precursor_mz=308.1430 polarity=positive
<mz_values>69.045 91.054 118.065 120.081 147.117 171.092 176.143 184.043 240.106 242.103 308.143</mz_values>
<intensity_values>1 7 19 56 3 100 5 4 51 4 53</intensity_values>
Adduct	[M+H]+
Neutral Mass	307.1354
Formula	C15H21N3O2S
Fragments	240.106 C12H18NO2S+, 171.092 C11H11N2+, 120.081 C8H10N+, 118.065 C8H8N+, 91.054 C7H7+
Diagnostic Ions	91.054 = benzyl/tropylium
Groups	sulfonamide, benzene ring, pyrazole
Smiles	CCCCS(=O)(=O)NCc1ccccc1Cn1cccn1
Instrument	Bruker timsTOF Pro 2
Collision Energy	20 eV
Ccs	168.4
